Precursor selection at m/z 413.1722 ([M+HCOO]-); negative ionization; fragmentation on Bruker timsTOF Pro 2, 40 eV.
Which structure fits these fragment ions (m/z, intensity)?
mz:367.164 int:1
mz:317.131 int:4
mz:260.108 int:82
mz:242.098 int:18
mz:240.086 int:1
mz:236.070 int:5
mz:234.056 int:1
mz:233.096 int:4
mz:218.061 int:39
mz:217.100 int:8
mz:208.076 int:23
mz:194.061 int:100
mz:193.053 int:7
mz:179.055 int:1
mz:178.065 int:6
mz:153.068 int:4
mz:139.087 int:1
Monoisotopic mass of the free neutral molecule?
368.1736
Ion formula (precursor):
C22H25N2O6-
Key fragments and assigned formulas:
260.108 C18H14NO-; 242.098 C18H12N-; 236.070 C15H10NO2-; 218.061 C15H8NO-; 217.100 C12H13N2O2-; 208.076 C14H10NO-; 194.061 C13H8NO-; 178.065 C13H8N-
Formula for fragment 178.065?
C13H8N-
Identify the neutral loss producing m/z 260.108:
C4H11NO5
Assigned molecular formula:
C21H24N2O4
How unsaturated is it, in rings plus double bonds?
11
Which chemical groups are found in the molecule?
amide; alcohol; methoxy; benzene ring; pyrrolidine
Structure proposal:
CNC(=O)CC1CN(C(=O)c2ccccc2-c2ccccc2OC)CC1O
